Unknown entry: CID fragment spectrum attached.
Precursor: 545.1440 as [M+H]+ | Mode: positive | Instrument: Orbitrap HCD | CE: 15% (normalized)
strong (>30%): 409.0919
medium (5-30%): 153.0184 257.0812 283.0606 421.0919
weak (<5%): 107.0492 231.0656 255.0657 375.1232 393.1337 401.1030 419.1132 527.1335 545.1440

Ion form [M+H]+; neutral M computed as 545.1440 - 1.0073 = 544.1367.
338 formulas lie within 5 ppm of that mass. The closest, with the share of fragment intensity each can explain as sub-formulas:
C28H26F2O7S 0.0 ppm, 100%
C24H17FN10O5 0.0 ppm, 100%
C20H22F2N6O10 +0.3 ppm, 100%
C30H24O10 -0.4 ppm, 100%
C26H20F4N4O5 -0.5 ppm, 100%
Tie-break: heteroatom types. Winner C30H24O10 (-0.4 ppm, RDBE 19); runner-up C28H26F2O7S needs more element kinds.
Product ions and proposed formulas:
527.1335 C30H23O9+, loss of water (H2O)
421.0919 C23H17O8+, loss of C7H8O2
409.0919 C22H17O8+, loss of C8H8O2
283.0606 C16H11O5+, loss of C14H14O5
257.0812 C15H13O4+, loss of C15H12O6
153.0184 C7H5O4+, loss of C23H20O6
Candidate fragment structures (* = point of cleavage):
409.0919 *Cc1c(O)cc(O)c(C2C(=O)c3c(O)cc(O)cc3OC2c2ccc(O)cc2)c1O*
283.0606 *C(*)c1c(O)cc(O)c2c1OC(c1ccc(O)cc1)C(O)C2
153.0184 *Oc1cc(O)cc(O)c1C(*)=O
Which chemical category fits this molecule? Phenylpropanoids and polyketides > Flavonoids > Biflavonoids and polyflavonoids
Assigned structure O=C1c2c(O)cc(O)cc2OC(c2ccc(O)cc2)C1c1c(O)cc(O)c2c1OC(c1ccc(O)cc1)C(O)C2; molecular formula C30H24O10.
